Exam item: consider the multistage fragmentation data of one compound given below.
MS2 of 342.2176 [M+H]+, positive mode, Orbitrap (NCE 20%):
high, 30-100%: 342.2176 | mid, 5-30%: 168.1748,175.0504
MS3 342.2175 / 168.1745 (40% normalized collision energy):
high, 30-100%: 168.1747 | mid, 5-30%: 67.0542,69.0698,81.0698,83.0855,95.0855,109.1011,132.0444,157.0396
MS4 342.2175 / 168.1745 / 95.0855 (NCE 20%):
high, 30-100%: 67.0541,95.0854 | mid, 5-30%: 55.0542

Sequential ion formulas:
C20H28N3O2+, minus C9H6N2O2 gives C11H22N+, minus C4H11N gives C7H11+
formula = C20H27N3O2
smiles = O=C1NCc2c(NC(=O)N3CCCC4(CCCCC4)CC3)cccc21
